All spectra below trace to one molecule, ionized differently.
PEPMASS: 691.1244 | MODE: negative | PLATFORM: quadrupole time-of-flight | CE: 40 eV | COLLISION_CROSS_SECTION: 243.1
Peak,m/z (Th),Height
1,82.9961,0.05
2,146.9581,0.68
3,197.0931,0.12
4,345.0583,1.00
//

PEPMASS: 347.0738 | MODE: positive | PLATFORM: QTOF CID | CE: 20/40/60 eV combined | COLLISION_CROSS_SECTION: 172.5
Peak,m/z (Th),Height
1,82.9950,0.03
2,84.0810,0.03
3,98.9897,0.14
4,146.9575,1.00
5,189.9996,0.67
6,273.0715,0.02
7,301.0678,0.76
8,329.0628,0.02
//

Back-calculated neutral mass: 346.0658 from 691.1244 as [2M-H]-; 346.0665 from 347.0738 as [M+H]+.
Formula: C13H18N2O5S2
Fragments: from the [2M-H]- precursor, 345.0583 C13H17N2O5S2-; 197.0931 C9H13N2O3-; 146.9581 C4H3O2S2-; 82.9961 C4H3S-
Smiles: CN(CC(=O)NC1(C(=O)O)CCCC1)S(=O)(=O)c1cccs1
